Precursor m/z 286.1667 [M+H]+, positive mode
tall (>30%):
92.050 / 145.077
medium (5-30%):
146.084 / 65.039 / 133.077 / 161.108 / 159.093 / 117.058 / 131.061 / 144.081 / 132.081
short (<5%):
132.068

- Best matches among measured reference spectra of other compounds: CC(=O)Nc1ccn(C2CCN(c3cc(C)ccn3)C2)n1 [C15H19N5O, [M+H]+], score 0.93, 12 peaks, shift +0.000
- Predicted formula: C15H19N5O
- Annotate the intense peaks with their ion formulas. 161.108 C10H13N2+, 159.093 C10H11N2+, 146.084 C9H10N2+, 145.077 C9H9N2+, 133.077 C8H9N2+, 131.061 C8H7N2+, 117.058 C8H7N+, 92.050 C6H6N+
- Which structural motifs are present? amide; pyridine; pyrrolidine; pyrazole
- Which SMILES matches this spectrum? c1cc(NC(C)=O)nn1C1CCN(c2cccc(C)n2)C1
- Name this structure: N-{1-[1-(6-methylpyridin-2-yl)pyrrolidin-3-yl]-1H-pyrazol-3-yl}acetamide
- Instrument: Bruker timsTOF Pro 2
- CE: 60 eV
- CCS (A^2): 159.3
